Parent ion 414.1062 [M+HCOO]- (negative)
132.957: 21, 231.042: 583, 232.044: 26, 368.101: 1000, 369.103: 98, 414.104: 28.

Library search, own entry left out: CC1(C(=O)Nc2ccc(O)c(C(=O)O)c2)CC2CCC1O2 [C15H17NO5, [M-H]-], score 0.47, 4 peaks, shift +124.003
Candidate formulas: C12H18F3N5O3S (-0.7 ppm), C18H16FN5OS (+5.5 ppm), C11H24N5O3PS2 (+5.9 ppm), C15H14F3N5O3 (+8.5 ppm), C14H25Cl2N3O2S (+9.6 ppm); 108 CHNOPSFCl formulas within 10 ppm
State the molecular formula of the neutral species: C12H18F3N5O3S
Detected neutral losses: CH2O2 (formic acid from the adduct) to 368.101
Structure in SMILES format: CCn1cc(NC(=O)NC2CCN(S(=O)(=O)C(F)(F)F)CC2)cn1
What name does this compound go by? 3-(1-ethyl-1H-pyrazol-4-yl)-1-(1-trifluoromethanesulfonylpiperidin-4-yl)urea
Which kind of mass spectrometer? Bruker timsTOF Pro 2
Energy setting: 20 eV
CCS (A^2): 192.0
